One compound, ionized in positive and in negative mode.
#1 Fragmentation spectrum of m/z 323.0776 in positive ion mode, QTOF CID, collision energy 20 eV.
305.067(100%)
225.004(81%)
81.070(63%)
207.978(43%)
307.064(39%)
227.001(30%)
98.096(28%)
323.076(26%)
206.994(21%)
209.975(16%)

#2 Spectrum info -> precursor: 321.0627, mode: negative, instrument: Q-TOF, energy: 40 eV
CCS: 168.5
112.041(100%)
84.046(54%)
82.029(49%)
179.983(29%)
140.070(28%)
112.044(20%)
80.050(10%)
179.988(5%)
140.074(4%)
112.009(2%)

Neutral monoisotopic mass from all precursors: 322.0703 from 323.0776 as [M+H]+, 322.0700 from 321.0627 as [M-H]-.
Formula	C13H14ClF3N2O2
Fragments	from the [M-H]- precursor, 179.983 C6H2ClF3N-, 112.041 C5H6NO2-, 84.046 C4H6NO-, 82.029 C4H4NO-, 80.050 C5H6N-
Smiles	O=C(NC(CO)C1CCC1)c1ncc(C(F)(F)F)cc1Cl
